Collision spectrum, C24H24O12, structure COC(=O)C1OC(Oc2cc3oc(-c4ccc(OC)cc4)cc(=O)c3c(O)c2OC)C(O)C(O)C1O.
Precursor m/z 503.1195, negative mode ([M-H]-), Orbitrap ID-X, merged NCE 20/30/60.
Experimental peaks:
227.0341 4
254.0217 10
254.0578 6 C15H10O4-
255.0285 3
269.0453 27 C15H9O5-
282.0164 3
283.0245 32
297.0402 60 C16H9O6-
298.0481 22 C16H10O6-
313.0717 100 C17H13O6-
488.0986 3
503.1216 15
